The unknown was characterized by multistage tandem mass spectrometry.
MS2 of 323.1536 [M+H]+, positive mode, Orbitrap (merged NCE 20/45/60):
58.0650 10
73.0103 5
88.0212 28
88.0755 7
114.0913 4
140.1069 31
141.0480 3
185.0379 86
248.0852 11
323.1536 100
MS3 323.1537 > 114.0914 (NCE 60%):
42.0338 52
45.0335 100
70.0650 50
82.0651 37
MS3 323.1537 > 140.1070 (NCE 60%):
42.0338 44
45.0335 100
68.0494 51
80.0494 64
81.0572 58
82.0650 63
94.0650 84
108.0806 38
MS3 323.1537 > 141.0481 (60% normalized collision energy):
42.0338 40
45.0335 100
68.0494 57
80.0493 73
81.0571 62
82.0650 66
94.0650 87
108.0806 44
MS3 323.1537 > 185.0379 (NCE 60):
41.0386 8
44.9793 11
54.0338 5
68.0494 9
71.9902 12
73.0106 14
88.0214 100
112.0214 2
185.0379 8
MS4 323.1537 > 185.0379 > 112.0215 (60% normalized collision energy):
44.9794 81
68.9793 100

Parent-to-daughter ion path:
C15H23N4O2S+ -(C9H11N3OS)-> C6H12NO+
C15H23N4O2S+ -(C7H9N3OS)-> C8H14NO+
C15H23N4O2S+ -(C9H14N2O2)-> C6H9N2S+
Based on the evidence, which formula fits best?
C15H22N4O2S
SMILES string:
CN1CCOC2CCN(C(=O)c3csc(NC4CC4)n3)CC21
